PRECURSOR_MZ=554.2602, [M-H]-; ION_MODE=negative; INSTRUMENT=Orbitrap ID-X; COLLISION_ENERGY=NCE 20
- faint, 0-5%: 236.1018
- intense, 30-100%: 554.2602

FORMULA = C28H37N5O7
CLASS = Amino acids, peptides, and analogues
SMILES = NC(Cc1ccc(O)cc1)C(=O)NCC(=O)NCC(=O)NC(Cc1ccccc1)C(=O)NC(CC(C)C)C(=O)O
NAME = Leu-enkephalin
REPORTED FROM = Mytilus edulis
